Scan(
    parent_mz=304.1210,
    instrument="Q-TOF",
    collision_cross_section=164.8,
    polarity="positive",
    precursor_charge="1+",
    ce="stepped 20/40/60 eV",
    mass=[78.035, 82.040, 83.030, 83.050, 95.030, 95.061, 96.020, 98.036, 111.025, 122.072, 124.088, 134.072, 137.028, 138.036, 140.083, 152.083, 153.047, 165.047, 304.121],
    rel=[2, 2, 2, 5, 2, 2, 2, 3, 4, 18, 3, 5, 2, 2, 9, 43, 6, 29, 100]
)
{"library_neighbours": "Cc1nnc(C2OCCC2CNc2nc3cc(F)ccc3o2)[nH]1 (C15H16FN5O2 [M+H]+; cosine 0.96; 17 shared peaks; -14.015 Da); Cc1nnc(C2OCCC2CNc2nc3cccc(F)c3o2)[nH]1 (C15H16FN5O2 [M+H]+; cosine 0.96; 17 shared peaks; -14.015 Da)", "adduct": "[M+H]+", "formula": "C14H14FN5O2", "smiles": "C1COC(c2ncn[nH]2)C1CNc1nc2cc(F)ccc2o1", "name": "5-fluoro-N-{[(2S,3S)-2-(1H-1,2,4-triazol-5-yl)oxolan-3-yl]methyl}-1,3-benzoxazol-2-amine"}
